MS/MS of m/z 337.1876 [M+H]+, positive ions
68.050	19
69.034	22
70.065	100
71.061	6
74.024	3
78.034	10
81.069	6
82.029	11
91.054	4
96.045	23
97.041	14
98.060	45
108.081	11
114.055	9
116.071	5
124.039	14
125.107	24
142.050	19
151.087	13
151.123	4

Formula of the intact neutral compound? C16H24N4O4. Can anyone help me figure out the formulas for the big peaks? 142.050 C6H8NO3+; 125.107 C7H13N2+; 124.039 C6H6NO2+; 98.060 C5H8NO+; 96.045 C5H6NO+; 70.065 C4H8N+; 69.034 C4H5O+; 68.050 C4H6N+. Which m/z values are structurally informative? 70.065 = pyrrolinium (proline/pyrrolidine immonium). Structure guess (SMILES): CC(NC(=O)N1CCC(C(=O)O)C1)c1nc(C2CCCCC2)no1. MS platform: Bruker timsTOF Pro 2. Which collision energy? 60 eV. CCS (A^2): 184.9.
